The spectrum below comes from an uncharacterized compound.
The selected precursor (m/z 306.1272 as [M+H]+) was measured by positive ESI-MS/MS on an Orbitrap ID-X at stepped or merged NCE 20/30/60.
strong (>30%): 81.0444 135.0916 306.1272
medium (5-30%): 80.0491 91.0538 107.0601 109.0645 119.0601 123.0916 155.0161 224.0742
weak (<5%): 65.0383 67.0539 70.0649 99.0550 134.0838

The [M+H]+ assignment implies a neutral mass of 306.1272 - 1.0073 = 305.1199 Da.
Elemental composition C15H19N3O2S (+0.4 ppm, RDBE 8), picked from 20 formulas within 5 ppm.
Can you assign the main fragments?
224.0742 C11H14NO2S+, loss of C4H6N2
155.0161 C7H7O2S+, loss of C8H13N3
135.0916 C8H11N2+, loss of C7H9NO2S
123.0916 C7H11N2+, loss of C8H9NO2S
119.0601 C7H7N2+, loss of C8H13NO2S
107.0601 C6H7N2+, loss of C9H13NO2S
91.0538 C7H7+, loss of C8H13N3O2S
81.0444 C4H5N2+, loss of C11H15NO2S
80.0491 C5H6N+, loss of C10H14N2O2S
Bond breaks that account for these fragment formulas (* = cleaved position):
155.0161 *S(=O)(=O)c1cccc(C)c1
135.0916 *CCCCC(*)c1ccn[nH]1
123.0916 *CCCC(*)c1ccn[nH]1
119.0601 *CCCC(*)c1ccn[nH]1
Confirmed: Cc1cccc(S(=O)(=O)N2CCCCC2c2ccn[nH]2)c1 (C15H19N3O2S).
